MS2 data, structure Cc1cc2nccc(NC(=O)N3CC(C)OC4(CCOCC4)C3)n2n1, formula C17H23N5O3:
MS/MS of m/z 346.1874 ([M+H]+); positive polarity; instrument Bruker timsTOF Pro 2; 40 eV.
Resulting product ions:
strong (>30%): 175.062 [C8H7N4O+]
medium (5-30%): 97.065 [C6H9O+] 148.051 172.134 [C9H18NO2+]
weak (<5%): 84.045 [C4H6NO+] 87.045 [C4H7O2+] 105.046 134.035 160.039
